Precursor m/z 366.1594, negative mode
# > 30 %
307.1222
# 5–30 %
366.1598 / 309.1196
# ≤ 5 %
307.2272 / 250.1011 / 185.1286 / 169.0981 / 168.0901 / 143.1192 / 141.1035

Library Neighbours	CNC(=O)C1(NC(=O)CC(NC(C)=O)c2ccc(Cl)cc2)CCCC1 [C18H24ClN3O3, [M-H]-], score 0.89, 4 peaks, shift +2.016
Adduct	[M-H]-
Formula	C18H26ClN3O3
Groups	amide, benzene ring, aryl chloride
Smiles	CNC(=O)C(CC(C)C)NC(=O)CC(NC(C)=O)c1ccc(Cl)cc1
Instrument	Bruker timsTOF Pro 2
Collision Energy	20 eV
Ccs	189.8
